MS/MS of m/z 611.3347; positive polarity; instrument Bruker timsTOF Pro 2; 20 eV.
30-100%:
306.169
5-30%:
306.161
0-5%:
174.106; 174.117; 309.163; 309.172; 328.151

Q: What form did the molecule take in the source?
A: [2M+H]+
Q: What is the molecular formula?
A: C17H23NO4
Q: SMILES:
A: COC(=O)CN(C(=O)Cc1ccccc1C)C1CCOCC1
